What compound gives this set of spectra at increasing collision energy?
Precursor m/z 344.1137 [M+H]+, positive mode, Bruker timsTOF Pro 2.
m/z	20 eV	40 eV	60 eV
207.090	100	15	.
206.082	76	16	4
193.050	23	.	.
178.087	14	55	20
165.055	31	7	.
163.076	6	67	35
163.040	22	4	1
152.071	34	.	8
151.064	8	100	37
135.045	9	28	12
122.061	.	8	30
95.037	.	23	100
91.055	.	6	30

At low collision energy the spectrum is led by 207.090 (C11H13NO3+); at high energy, 95.037 (C5H5NO+) takes over.
What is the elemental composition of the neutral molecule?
C18H17NO6
Structure, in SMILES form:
N(C(=O)C(C)Oc1ccc2c(c1)OCO2)c1ccc2c(c1)OCCO2
